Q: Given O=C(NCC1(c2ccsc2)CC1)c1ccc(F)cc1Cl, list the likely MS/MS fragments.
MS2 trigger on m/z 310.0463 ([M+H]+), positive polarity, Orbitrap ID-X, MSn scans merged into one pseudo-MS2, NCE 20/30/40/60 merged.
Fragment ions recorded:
m/z 74.0150 16% C6H2+, 93.0134 5% C6H2F+, 94.0212 7% C6H3F+, 97.0104 6% C5H5S+, 108.9839 45% C6H2Cl+, 111.0239 7%, 128.9901 10% C6H3ClF+, 137.0418 10% C8H9S+, 147.0006 7%, 156.9850 100% C7H3ClFO+, 174.0116 17% C7H6ClFNO+
